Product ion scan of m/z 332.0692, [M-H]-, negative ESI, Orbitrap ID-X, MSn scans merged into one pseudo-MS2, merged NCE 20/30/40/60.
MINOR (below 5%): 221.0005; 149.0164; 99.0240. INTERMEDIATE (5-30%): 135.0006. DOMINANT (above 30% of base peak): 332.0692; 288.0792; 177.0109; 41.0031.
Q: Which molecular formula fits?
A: C17H16ClNO4
Q: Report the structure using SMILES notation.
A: O=C(O)C1CCCN(C(=O)c2ccc(-c3ccccc3Cl)o2)C1
